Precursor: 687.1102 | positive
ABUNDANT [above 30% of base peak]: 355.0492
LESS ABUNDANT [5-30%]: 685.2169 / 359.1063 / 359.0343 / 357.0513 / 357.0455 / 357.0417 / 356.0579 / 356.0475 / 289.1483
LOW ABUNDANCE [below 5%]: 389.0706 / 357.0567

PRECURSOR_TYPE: [2M+Na]+
Q: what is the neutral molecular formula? C13H17ClN2O4S
Instrument: Bruker timsTOF Pro 2
Collision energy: 20 eV
CCS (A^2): 241.9
